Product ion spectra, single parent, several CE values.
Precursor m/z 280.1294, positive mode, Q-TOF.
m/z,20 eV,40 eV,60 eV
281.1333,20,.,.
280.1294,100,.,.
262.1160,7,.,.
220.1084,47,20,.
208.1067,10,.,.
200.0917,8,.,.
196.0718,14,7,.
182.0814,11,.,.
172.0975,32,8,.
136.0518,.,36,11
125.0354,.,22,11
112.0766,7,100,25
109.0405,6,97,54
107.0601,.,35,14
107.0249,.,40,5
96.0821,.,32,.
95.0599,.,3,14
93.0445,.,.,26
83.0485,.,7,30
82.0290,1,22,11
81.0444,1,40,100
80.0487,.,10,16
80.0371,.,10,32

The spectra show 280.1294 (C13H18N3O4+) as the strongest signal at low energy, with 81.0444 (C4H5N2+) taking its place at high energy.
{"adduct": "[M+H]+", "formula": "C13H17N3O4", "smiles": "O=C(O)CCN(CC1CCCO1)C(=O)c1ccnnc1"}
